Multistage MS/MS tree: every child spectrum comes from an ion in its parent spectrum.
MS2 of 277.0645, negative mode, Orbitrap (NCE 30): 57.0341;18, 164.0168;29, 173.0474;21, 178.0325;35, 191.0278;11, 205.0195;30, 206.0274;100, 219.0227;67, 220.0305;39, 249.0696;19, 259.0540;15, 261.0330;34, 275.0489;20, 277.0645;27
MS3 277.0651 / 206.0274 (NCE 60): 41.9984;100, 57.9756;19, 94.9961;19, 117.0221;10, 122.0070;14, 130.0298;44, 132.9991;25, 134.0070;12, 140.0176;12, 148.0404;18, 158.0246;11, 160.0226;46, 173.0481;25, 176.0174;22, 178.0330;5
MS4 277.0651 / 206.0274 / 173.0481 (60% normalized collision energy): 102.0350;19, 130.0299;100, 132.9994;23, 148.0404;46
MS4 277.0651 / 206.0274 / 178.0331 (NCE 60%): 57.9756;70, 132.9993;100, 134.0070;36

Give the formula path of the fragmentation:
C13H13N2O3S-, minus C3H5NO gives C10H8NO2S-, minus HS gives C10H7NO2-
C13H13N2O3S-, minus C3H5NO gives C10H8NO2S-, minus CO gives C9H8NOS-
1. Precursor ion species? [M-H]-
2. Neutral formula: C13H14N2O3S
3. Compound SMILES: CC1(O)CN(C(=O)c2ccc3c(c2)NC(=O)CS3)C1
